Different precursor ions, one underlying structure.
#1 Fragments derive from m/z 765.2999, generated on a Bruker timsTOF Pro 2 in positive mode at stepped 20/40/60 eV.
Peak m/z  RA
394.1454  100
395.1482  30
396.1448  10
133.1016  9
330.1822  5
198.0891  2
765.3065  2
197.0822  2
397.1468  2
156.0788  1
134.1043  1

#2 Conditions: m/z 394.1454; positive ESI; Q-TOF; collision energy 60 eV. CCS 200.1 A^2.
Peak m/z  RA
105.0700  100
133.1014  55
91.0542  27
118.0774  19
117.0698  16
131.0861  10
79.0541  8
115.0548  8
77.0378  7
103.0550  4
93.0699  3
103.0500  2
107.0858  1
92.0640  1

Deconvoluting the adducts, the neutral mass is 371.1553 from 765.2999 as [2M+Na]+; 371.1562 from 394.1454 as [M+Na]+.
Neutral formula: C21H25NO3S. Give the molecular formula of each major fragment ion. from the [2M+Na]+ precursor, 394.1454 C21H25NNaO3S+; 133.1016 C10H13+. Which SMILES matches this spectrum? C1c2ccccc2CCN1C(=O)CS(=O)(=O)Cc1ccc(C(C)C)cc1.
